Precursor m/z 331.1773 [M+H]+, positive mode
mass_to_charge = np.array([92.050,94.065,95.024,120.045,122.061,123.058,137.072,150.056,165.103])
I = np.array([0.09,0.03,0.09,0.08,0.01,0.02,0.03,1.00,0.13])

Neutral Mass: 330.1692
Formula: C17H22N4O3
Fragments: 165.103 C9H13N2O+; 150.056 C8H8NO2+; 120.045 C7H6NO+; 95.024 C4H3N2O+; 92.050 C6H6N+
Smiles: CCn1nccc1C1OCCC1NC(=O)c1ccc(C)nc1OC
Instrument: Bruker timsTOF Pro 2
Collision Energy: 40 eV
Ccs: 181.8
